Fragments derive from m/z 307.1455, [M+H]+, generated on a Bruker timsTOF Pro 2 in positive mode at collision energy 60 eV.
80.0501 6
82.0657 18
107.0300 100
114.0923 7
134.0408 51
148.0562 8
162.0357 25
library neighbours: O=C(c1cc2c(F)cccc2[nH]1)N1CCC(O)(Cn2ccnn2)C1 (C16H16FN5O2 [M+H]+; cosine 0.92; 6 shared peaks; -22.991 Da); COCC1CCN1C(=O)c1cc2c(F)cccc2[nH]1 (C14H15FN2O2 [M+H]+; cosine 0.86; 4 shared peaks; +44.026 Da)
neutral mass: 306.1380
formula: C16H19FN2O3
smiles: COCC1CC(OC)CN1C(=O)c1cc2c(F)cccc2[nH]1
name: 4-fluoro-2-[(2S,4R)-4-methoxy-2-(methoxymethyl)pyrrolidine-1-carbonyl]-1H-indole
